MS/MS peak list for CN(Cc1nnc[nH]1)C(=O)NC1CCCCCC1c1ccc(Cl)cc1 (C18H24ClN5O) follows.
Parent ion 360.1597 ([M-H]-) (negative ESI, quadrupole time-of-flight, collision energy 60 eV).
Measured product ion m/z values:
>30%: m/z 81.0334 [C5H5O-]	111.0676 [C4H7N4-]
5-30%: m/z 68.0254 [C2H2N3-]
<5%: m/z 82.0417 [C3H4N3-]	109.0515 [C4H5N4-]
Ion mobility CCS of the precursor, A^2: 186.9
